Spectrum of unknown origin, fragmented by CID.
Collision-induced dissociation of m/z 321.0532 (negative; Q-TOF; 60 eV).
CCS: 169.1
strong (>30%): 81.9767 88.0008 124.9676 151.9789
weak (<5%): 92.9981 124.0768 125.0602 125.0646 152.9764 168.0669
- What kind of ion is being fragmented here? [M-H]-
- What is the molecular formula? C12H13F3N2O3S
- Predicted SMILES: O=C(NC1CCC(C(=O)O)CC1)c1ncsc1C(F)(F)F
